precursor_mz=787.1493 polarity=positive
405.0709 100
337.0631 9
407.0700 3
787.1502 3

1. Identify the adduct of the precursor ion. [2M+Na]+
2. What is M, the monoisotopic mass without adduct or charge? 382.0799
3. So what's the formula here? C17H16F2N2O4S
4. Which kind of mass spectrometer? Bruker timsTOF Pro 2
5. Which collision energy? 20/40/60 eV combined
6. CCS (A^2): 260.9
